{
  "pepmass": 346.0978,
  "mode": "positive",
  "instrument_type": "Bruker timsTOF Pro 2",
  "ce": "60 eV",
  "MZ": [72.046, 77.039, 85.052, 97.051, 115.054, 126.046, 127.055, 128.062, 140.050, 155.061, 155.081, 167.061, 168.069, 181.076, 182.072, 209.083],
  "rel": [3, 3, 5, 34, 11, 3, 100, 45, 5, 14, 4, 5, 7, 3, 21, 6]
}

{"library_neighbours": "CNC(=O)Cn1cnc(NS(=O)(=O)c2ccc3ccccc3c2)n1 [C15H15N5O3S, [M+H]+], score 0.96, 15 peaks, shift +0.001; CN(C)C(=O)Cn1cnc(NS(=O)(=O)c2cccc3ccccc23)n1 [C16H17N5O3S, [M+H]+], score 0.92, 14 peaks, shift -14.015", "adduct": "[M+H]+", "formula": "C15H15N5O3S", "fragments": "128.062 C10H8+; 127.055 C10H7+; 97.051 C3H5N4+; 85.052 C2H5N4+", "diagnostic_ions": "77.039 = phenyl", "smiles": "CNC(=O)Cn1cnc(NS(=O)(=O)c2cccc3ccccc23)n1"}
